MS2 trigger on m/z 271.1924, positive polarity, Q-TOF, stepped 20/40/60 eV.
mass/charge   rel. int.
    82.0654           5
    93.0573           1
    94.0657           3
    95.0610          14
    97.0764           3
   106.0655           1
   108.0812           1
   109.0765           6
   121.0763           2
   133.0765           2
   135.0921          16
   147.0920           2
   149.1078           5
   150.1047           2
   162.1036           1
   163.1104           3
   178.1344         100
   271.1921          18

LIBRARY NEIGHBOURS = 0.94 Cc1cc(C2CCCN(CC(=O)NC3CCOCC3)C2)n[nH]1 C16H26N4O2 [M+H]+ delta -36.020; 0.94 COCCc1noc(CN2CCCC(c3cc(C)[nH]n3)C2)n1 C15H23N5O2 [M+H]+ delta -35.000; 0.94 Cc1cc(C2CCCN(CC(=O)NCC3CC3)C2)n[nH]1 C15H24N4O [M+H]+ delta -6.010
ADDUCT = [M+H]+
CANDIDATE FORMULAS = C13H23FN4O (-1.7 ppm), C16H22N4 (+2.5 ppm), C15H26O4 (+7.5 ppm); 6 CHNOPSFCl formulas within 10 ppm
FORMULA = C16H22N4
FRAGMENTS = 178.1344 C10H16N3+; 135.0921 C8H11N2+; 95.0610 C5H7N2+
RDBE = 8
SMILES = Cc1cc(C2CCCN(CCc3ccccn3)C2)n[nH]1
